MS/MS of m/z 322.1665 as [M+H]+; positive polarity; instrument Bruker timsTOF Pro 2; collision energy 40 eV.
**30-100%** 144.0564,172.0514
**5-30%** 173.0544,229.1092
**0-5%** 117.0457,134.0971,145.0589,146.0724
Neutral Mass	321.1590
Candidate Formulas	C10H21ClFN9 (-0.1 ppm), C18H19N5O (+0.8 ppm), C10H20F5N5O (+1.3 ppm), C9H22F3N5O4 (-9.9 ppm); 27 CHNOPSFCl formulas within 10 ppm
Formula	C18H19N5O
Name	N-[2-(phenylamino)propyl]-3-(1H-1,2,4-triazol-5-yl)benzamide
Smiles	CC(CNC(=O)c1cccc(-c2ncn[nH]2)c1)Nc1ccccc1
